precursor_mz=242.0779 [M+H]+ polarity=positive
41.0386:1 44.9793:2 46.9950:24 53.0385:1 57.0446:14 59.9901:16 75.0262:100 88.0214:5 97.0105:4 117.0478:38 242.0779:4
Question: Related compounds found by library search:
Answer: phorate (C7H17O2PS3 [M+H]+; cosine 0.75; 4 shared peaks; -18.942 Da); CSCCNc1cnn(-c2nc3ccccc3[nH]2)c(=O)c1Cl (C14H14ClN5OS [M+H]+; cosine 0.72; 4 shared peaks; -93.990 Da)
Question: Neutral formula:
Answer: C10H15N3S2
Question: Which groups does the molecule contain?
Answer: tertiary amine, thioether, thiophene
Question: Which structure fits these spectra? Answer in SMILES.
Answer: CCSC1=NCN(Cc2cccs2)CN1
Question: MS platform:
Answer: Orbitrap ID-X, MSn scans merged into one pseudo-MS2
Question: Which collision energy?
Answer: NCE 15/20/40/60 merged
